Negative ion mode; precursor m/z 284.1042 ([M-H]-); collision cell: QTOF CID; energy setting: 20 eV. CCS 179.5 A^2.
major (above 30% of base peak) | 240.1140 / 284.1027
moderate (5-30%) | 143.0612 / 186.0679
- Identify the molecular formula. C15H15N3O3
- Structure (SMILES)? O=C(O)C1CCN(C(=O)c2ccc(-n3ccnc3)cc2)C1
